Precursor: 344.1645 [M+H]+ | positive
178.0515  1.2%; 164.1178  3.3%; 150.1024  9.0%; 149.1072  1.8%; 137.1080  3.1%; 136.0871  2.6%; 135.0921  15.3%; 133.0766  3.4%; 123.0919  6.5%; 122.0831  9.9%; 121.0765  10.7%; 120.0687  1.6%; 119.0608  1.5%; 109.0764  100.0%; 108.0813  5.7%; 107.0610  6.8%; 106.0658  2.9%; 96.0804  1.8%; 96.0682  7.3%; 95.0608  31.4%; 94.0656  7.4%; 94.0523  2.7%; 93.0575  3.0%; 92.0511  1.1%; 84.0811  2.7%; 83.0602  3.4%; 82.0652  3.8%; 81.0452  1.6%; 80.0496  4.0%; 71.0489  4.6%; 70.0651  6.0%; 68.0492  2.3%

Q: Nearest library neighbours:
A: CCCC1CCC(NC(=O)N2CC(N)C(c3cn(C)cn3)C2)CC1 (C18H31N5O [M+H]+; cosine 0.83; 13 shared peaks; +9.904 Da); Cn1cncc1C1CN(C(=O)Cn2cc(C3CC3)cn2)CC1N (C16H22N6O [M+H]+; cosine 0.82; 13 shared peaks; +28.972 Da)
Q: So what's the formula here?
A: C15H25N3O4S
Q: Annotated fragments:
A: 150.1024 C8H12N3+, 135.0921 C8H11N2+, 121.0765 C7H9N2+, 109.0764 C6H9N2+, 107.0610 C6H7N2+, 96.0682 C5H8N2+, 95.0608 C5H7N2+, 94.0656 C6H8N+
Q: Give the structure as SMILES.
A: Cn1nccc1C1CCCN(S(=O)(=O)CCOC2CCOC2)C1
Q: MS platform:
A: Bruker timsTOF Pro 2
Q: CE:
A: 60 eV
Q: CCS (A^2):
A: 172.0
